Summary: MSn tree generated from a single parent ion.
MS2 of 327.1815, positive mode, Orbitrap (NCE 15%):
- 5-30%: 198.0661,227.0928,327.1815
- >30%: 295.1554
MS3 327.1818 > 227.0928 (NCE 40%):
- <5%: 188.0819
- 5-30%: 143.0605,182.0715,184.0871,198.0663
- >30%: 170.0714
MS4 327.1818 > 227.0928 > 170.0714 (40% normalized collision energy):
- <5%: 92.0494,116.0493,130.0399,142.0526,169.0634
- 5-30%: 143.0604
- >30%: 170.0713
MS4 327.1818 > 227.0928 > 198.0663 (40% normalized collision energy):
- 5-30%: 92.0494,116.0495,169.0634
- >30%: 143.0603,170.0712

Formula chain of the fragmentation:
C18H23N4O2+ -(C6H12O)-> C12H11N4O+ -(C2H3NO)-> C10H8N3+
C18H23N4O2+ -(C6H12O)-> C12H11N4O+ -(CH3N)-> C11H8N3O+
How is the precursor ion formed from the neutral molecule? [M+H]+
Give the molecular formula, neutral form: C18H22N4O2
Title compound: N-[3-(4-methoxy-4-methylpiperidine-1-carbonyl)phenyl]pyrazin-2-amine
In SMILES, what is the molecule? COC1(C)CCN(C(=O)c2cccc(Nc3cnccn3)c2)CC1
